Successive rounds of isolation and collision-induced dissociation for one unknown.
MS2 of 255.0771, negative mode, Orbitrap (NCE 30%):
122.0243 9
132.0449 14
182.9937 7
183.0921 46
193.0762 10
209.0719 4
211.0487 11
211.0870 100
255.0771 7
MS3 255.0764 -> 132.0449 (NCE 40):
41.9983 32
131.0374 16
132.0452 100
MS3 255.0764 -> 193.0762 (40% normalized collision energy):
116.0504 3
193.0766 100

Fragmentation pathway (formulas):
C14H11N2O3- -(C6H5NO2)-> C8H6NO-
C14H11N2O3- -(CH2O3)-> C13H9N2-
ADDUCT	[M-H]-
FORMULA	C14H12N2O3
SMILES	Cc1cccc(C(=O)O)c1NC(=O)c1ccncc1
